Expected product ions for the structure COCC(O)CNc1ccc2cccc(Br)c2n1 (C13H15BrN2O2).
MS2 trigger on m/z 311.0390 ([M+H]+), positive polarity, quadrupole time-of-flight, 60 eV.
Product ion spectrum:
116.0492 (60), 126.0343 (181, C9H4N+), 127.0419 (999, C9H5N+), 129.0578 (86, C9H7N+), 155.0604 (102, C10H7N2+), 181.0765 (301, C12H9N2+), 194.9676 (52), 205.9601 (957, C9H5BrN+), 234.9873 (114, C10H8BrN2+)
Collision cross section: 157.0
